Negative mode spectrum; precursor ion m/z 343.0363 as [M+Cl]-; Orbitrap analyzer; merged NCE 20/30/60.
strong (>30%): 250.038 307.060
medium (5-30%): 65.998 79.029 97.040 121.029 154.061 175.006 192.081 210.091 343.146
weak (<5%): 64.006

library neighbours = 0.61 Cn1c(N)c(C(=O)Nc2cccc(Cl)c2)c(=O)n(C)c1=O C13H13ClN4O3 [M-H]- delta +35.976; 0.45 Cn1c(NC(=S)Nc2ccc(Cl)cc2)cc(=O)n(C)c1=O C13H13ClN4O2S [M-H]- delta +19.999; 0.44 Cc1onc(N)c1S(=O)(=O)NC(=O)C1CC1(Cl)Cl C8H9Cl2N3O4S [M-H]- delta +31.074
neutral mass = 308.0676
candidate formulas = C13H21ClO2S2 (-0.8 ppm), C9H18ClFO8 (-1.7 ppm), C13H13ClN4O3 (-2.3 ppm), C6H18ClFN6OS2 (+4.2 ppm), C6H19Cl2N6O2P (-4.9 ppm); 41 CHNOPSFCl formulas within 5 ppm
formula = C13H13ClN4O3
fragments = 307.060 C13H12ClN4O3-, 154.061 C6H8N3O2-, 97.040 C4H5N2O-, 79.029 C4H3N2-
groups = urea, benzene ring, pyrimidine, aryl chloride
smiles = Cn1c(NC(=O)Nc2cccc(Cl)c2)cc(=O)n(C)c1=O
name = N-(3-chlorophenyl)-N'-(1,3-dimethyl-2,6-dioxo-1,2,3,6-tetrahydro-4-pyrimidinyl)urea
